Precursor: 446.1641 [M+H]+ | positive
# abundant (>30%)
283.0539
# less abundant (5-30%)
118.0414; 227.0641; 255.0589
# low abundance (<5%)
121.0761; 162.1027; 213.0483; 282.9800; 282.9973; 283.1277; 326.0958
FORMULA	C24H23N5O2S
FRAGMENTS	283.0539 C15H11N2O2S+, 255.0589 C14H11N2OS+, 118.0414 C8H6O+
SMILES	O=C(c1ccc(CN2C(=O)CSc3ncccc32)cc1)N1CCN(c2ccccn2)CC1
NAME	1-({4-[4-(PYRIDIN-2-YL)PIPERAZINE-1-CARBONYL]PHENYL}METHYL)-1H,2H,3H-PYRIDO[2,3-B][1,4]THIAZIN-2-ONE
INSTRUMENT	Orbitrap ID-X
COLLISION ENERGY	NCE 45%
